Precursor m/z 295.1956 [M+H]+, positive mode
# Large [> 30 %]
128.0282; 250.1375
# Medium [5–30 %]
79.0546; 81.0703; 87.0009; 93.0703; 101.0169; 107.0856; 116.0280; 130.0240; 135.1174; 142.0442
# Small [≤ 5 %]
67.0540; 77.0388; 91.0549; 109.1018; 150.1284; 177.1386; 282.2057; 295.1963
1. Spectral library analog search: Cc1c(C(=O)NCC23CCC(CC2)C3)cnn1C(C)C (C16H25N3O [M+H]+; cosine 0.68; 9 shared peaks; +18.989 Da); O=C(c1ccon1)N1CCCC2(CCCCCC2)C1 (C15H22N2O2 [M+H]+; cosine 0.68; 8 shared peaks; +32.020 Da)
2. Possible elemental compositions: C15H26N4S (+1.7 ppm), C14H28ClFN2O (+3.1 ppm), C13H28FN2O2P (+3.7 ppm), C14H31ClN2S (-4.5 ppm), C15H23FN4O (+9.3 ppm); 13 CHNOPSFCl formulas within 10 ppm
3. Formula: C15H26N4S
4. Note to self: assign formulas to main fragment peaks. 250.1375 C13H20N3S+; 142.0442 C5H8N3S+; 128.0282 C4H6N3S+; 107.0856 C8H11+; 93.0703 C7H9+
5. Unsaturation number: 5
6. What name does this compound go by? N,N-dimethyl-3-(3-methyl-1,2,4-thiadiazol-5-yl)-3-azaspiro[5.5]undecan-9-amine
7. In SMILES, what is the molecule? n1c(C)nsc1N1CCC2(CCC(N(C)C)CC2)CC1
8. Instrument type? Bruker timsTOF Pro 2
9. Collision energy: 40 eV
10. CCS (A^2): 181.1
